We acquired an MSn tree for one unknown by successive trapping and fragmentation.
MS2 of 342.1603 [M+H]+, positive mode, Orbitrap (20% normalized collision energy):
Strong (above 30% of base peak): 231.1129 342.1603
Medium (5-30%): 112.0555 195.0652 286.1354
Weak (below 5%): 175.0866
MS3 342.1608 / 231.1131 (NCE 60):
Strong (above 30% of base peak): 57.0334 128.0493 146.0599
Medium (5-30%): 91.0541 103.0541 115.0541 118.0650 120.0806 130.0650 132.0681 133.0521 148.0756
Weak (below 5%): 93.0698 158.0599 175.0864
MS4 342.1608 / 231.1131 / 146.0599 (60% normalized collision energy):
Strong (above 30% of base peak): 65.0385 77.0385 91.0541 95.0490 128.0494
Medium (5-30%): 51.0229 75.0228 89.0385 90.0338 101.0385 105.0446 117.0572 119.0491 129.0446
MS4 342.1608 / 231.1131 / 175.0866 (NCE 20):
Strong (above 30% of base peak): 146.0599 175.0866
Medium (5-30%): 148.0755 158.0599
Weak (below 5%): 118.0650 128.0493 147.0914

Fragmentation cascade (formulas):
C19H21FN3O2+, minus C6H6FN gives C13H15N2O2+, minus C4H7NO gives C9H8NO+
C19H21FN3O2+, minus C6H6FN gives C13H15N2O2+, minus C3H4O gives C10H11N2O+
formula	C19H20FN3O2
smiles	O=C(CC)N1CCc2ccc(NC(=O)Nc3ccccc3F)cc2C1
